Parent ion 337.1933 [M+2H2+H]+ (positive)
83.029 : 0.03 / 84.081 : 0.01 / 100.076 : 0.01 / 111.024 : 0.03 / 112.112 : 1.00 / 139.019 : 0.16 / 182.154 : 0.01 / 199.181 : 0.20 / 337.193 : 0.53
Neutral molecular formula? C18H24N2O2S
Label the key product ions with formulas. 112.112 C7H14N+
Compound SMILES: CC(c1ccc2ccccc2c1)N1CCC(NS(C)(=O)=O)CC1
Instrument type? Bruker timsTOF Pro 2
Collision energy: 20/40/60 eV combined
Collision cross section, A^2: 173.5
